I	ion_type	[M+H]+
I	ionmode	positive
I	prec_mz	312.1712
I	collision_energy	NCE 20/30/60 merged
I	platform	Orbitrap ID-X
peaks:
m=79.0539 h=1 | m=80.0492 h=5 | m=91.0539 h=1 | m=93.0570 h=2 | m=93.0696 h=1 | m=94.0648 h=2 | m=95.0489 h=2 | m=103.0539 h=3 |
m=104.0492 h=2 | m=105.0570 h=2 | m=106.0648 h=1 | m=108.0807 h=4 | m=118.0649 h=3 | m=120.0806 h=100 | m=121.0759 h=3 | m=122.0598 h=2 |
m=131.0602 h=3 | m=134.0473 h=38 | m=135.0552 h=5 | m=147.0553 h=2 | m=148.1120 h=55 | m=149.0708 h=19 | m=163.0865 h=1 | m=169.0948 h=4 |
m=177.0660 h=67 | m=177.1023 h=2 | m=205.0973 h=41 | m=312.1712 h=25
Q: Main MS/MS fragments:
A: 205.0973 C11H13N2O2+, 177.0660 C9H9N2O2+, 148.1120 C10H14N+, 134.0473 C7H6N2O+, 120.0806 C8H10N+
Q: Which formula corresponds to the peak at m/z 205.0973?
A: C11H13N2O2+
Q: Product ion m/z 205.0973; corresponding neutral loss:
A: C7H9N
Q: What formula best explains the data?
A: C18H21N3O2
Q: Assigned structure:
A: CN(CCCNc1cccc2c1NC(=O)CO2)c1ccccc1
